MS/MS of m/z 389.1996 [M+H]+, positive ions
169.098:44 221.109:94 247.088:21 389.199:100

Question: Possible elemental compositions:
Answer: C10H26F2N10O2S (-1.5 ppm), C20H25FN4O3 (+3.2 ppm), C16H30F2O8 (+3.7 ppm), C15H34ClN2O5P (+7.6 ppm), C13H30FN4O6P (+9.3 ppm); 85 CHNOPSFCl formulas within 10 ppm
Question: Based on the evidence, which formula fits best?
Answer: C20H25FN4O3
Question: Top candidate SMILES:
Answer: CN1CCC(CNC(=O)N2CCC(c3noc4cc(F)ccc34)CC2)CC1=O
Question: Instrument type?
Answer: Bruker timsTOF Pro 2
Question: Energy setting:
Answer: 20 eV
